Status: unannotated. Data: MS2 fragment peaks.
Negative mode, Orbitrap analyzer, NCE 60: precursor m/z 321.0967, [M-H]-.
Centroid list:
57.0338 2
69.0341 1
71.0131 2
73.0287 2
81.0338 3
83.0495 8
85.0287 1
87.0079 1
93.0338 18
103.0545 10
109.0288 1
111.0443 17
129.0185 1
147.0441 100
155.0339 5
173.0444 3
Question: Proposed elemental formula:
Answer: C16H18O7
Question: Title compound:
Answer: 5-O-Cinnamoylquinic acid
Question: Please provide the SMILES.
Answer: O=C(C=Cc1ccccc1)OC1CC(O)(C(=O)O)CC(O)C1O
